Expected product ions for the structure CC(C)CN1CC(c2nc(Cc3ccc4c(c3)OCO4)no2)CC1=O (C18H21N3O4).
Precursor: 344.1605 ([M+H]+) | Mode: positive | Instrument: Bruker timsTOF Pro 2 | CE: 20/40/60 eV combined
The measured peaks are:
S [30-100%] at m/z 135.045 [C8H7O2+].
M [5-30%] at m/z 77.039 [C6H5+] 86.096 [C5H12N+] 105.034 [C7H5O+] 119.061 147.056 [C8H7N2O+] 177.066 [C9H9N2O2+] 231.077 [C12H11N2O3+] 259.072 [C13H11N2O4+] 344.161 [C18H22N3O4+].
W [0-5%] at m/z 79.054 [C6H7+] 84.044 [C4H6NO+] 92.050 [C6H6N+] 178.059 201.067 [C11H9N2O2+] 229.061 [C12H9N2O3+].
